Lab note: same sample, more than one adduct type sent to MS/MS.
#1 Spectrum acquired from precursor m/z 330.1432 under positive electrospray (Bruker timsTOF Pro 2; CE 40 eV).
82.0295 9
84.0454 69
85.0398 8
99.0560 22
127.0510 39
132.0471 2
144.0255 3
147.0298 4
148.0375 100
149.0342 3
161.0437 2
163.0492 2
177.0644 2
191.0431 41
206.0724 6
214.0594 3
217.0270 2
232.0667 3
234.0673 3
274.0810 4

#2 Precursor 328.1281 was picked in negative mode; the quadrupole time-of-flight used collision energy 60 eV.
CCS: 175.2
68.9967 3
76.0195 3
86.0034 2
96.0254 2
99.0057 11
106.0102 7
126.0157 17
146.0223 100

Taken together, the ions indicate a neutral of 329.1359 from 330.1432 as [M+H]+; 329.1354 from 328.1281 as [M-H]-.
- Composition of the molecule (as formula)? C15H18F3N3O2
- Fragment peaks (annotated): from the [M-H]- precursor, 146.0223 C6H3F3N-, 126.0157 C6H2F2N-, 106.0102 C6HFN-, 76.0195 C5H2N-, 68.9967 CF3-
- Output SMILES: n1ccc(C(=O)NC2CC(=O)N(C(C)(C)C)C2)c(C(F)(F)F)c1
- Compound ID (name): N-(1-tert-butyl-5-oxopyrrolidin-3-yl)-3-(trifluoromethyl)pyridine-4-carboxamide
